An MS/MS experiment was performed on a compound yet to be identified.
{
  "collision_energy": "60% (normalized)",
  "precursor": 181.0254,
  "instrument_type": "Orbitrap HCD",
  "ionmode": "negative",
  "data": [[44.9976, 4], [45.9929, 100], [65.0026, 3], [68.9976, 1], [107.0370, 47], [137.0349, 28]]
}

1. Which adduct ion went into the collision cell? [M-H]-
2. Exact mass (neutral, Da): 182.0328
3. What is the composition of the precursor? C7H5N2O4-
4. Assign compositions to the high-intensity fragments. 107.0370 C6H5NO-; 45.9929 NO2-; 44.9976 CHO2-
5. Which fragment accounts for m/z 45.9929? NO2-
6. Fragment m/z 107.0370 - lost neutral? CNO3
7. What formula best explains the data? C7H6N2O4
8. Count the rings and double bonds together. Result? 6
9. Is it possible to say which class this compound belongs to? Benzene and substituted derivatives
10. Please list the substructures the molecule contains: carboxylic acid, aniline nitrogen, nitro, benzene ring
11. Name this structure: 2-AMINO-5-NITROBENZOIC ACID
12. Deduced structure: OC(=O)c1cc([N+](=O)[O-])ccc1N
